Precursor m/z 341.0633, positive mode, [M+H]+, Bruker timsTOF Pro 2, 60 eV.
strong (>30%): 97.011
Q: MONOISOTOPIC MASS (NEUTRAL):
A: 340.0551
Q: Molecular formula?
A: C14H16N2O4S2
Q: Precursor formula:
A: C14H17N2O4S2+
Q: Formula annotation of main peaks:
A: 97.011 C5H5S+
Q: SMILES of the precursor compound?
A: CNS(=O)(=O)c1cc(C(=O)N(Cc2ccsc2)C2CC2)co1
